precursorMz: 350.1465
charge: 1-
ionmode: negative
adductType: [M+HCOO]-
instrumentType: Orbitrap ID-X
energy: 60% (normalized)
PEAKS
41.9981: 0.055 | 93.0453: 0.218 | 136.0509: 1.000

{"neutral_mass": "305.1488", "candidate_formulas": "C11H23ClF3N3O (+0.4 ppm), C10H23F3N3O2P (+1.0 ppm), C14H19N5O3 (-1.6 ppm), C9H19F4N5O2 (+2.7 ppm), C14H22ClF2N3 (+4.1 ppm); 10 CHNOPSFCl formulas within 5 ppm", "formula": "C14H19N5O3", "fragments": "93.0453 C5H5N2-, 41.9981 CNO-", "diagnostic_ions": "41.9981 = cyanate", "smiles": "CCC(=O)N1CCC(NC(=O)Nc2ccc(C(N)=O)nc2)C1"}
